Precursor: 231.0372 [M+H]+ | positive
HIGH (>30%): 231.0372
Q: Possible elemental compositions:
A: C7H16ClO2PS (+0.9 ppm), C9H5F3N2O2 (-1.7 ppm), C11H9ClF2O (-4.7 ppm); 11 CHNOPSFCl formulas within 5 ppm
Q: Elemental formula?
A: C9H5F3N2O2
Q: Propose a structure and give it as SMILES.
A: O=C(O)c1ccc2nc(C(F)(F)F)[nH]c2c1
Q: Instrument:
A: Orbitrap ID-X
Q: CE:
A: NCE 20%
